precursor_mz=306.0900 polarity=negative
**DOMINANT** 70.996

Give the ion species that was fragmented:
[M-H]-
Monoisotopic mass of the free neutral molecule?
307.0966
Which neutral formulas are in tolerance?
C9H17F4N3O2S (-1.6 ppm), C12H16F3N3OS (+2.1 ppm), C17H13F4N (-3.7 ppm), C7H19F2N5O2S2 (+8.0 ppm); 47 CHNOPSFCl formulas within 10 ppm
Based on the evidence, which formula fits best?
C12H16F3N3OS
Elemental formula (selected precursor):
C12H15F3N3OS-
Ring/double-bond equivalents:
5
Substructures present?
amide; trifluoromethyl
Name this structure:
4-methyl-N-{[4-(trifluoromethyl)cyclohexyl]methyl}-1,2,3-thiadiazole-5-carboxamide
Connectivity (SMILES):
Cc1nnsc1C(=O)NCC1CCC(C(F)(F)F)CC1
Instrument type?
Bruker timsTOF Pro 2
Collision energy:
40 eV
CCS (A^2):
167.5
